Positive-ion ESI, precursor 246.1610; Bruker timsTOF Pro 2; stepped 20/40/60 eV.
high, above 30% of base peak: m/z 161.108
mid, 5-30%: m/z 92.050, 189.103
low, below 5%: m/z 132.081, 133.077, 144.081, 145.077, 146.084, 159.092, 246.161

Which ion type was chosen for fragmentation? [M+H]+. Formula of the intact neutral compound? C14H19N3O. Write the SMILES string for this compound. Cc1cccc(N2CCCC2C(=O)NC2CC2)n1.
